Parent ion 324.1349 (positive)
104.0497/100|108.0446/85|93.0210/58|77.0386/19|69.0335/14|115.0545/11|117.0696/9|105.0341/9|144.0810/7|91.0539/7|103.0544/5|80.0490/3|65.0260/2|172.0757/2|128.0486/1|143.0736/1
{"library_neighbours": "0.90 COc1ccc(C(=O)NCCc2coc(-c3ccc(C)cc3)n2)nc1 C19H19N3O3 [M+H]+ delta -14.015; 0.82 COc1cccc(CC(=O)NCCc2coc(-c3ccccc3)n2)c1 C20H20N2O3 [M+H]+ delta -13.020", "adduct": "[M+H]+", "formula": "C18H17N3O3", "fragments": "144.0810 C10H10N+, 108.0446 C6H6NO+, 93.0210 C5H3NO+, 77.0386 C6H5+", "smiles": "COc1cccc(C(=O)NCCc2coc(-c3ccccc3)n2)n1", "instrument": "Bruker timsTOF Pro 2", "collision_energy": "60 eV", "ccs": "175.8"}
